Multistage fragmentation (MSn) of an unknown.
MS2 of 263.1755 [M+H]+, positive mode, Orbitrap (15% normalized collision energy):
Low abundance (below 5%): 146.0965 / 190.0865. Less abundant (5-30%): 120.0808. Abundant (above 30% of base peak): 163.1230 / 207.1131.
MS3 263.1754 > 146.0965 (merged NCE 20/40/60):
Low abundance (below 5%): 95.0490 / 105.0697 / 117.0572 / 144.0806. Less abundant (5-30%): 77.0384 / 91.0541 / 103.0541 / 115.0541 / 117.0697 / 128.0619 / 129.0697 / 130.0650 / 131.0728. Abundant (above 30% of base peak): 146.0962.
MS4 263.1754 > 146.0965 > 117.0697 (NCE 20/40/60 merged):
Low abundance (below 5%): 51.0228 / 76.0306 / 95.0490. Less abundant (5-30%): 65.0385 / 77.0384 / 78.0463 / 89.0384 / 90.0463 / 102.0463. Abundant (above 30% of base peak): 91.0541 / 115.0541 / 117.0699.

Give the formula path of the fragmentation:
C15H23N2O2+ -(C5H11NO2)-> C10H12N+ -(CH3N)-> C9H9+
Neutral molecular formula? C15H22N2O2. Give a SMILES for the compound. CC(C)(C)OC(=O)N1CCNCC1c1ccccc1. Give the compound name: tert-Butyl 2-phenylpiperazine-1-carboxylate.
